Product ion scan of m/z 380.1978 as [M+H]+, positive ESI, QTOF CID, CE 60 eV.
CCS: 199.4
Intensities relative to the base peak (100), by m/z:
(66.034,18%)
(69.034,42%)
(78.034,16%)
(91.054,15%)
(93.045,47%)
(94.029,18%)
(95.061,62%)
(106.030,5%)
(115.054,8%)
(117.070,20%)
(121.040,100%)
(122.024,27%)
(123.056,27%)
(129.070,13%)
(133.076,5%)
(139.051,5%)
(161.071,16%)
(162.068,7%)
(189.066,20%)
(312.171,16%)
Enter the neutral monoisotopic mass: 379.1896
Elemental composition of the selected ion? C22H26N3O3+
Note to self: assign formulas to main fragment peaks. 123.056 C6H7N2O+; 121.040 C6H5N2O+; 95.061 C5H7N2+; 93.045 C5H5N2+; 69.034 C4H5O+
Peak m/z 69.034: C4H5O+
Which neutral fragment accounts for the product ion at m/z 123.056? C16H19NO2
Molecular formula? C22H25N3O3
Degrees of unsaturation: 12
Which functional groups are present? amide, alcohol, benzene ring, pyridine, piperidine
Annotated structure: O=C(Nc1cc(C(=O)N2CCC(c3ccccc3)C(CO)C2)ccn1)C1CC1
Identified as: N-{4-[(3R,4R)-3-(hydroxymethyl)-4-phenylpiperidine-1-carbonyl]pyridin-2-yl}cyclopropanecarboxamide
